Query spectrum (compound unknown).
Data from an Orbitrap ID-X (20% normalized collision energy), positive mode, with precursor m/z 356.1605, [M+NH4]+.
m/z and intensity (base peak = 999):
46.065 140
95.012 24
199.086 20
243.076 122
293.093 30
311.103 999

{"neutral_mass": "338.1267", "precursor_ion": "C19H22N3O4+", "fragments": "311.103 C17H15N2O4+, 243.076 C13H11N2O3+, 46.065 C2H8N+", "formula": "C19H18N2O4", "rdbe": "12", "smiles": "CN1C(=O)c2ccccc2Oc2ccc(C(=O)N3CCOCC3)cc21"}
